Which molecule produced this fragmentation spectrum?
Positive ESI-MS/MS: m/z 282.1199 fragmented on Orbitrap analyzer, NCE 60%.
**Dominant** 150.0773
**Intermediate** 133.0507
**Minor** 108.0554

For [M+H]+ the neutral molecule weighs 282.1199 - 1.0073 = 281.1126.
8 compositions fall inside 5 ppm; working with C11H15N5O4 (+0.8 ppm; RDBE 7).
Consistent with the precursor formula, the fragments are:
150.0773 C6H8N5+, loss of an anhydropentose (C5H8O4)
133.0507 C6H5N4+, loss of C5H11NO4
Fragmentation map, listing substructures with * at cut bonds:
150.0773 *n1cnc2c(N)nc(C)nc21
133.0507 *c1nc(C)nc2c1ncn2*
The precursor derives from 2-Methyladenosine (C11H15N5O4), SMILES Cc1nc(N)c2ncn(C3OC(CO)C(O)C3O)c2n1.
What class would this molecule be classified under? Purine nucleosides
